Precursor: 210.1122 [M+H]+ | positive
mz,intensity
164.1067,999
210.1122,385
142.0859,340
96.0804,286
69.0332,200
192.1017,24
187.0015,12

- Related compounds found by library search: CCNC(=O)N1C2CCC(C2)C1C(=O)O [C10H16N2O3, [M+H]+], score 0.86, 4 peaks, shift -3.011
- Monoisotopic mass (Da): 209.1052
- Anyone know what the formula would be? C11H15NO3
- Formula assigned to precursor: C11H16NO3+
- Label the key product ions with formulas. 164.1067 C10H14NO+; 142.0859 C7H12NO2+; 96.0804 C6H10N+; 69.0332 C4H5O+
- What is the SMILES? O=C(O)C1C2CCC(C2)N1C(=O)C1CC1
- Which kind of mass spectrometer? Orbitrap ID-X
- Which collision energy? NCE 20
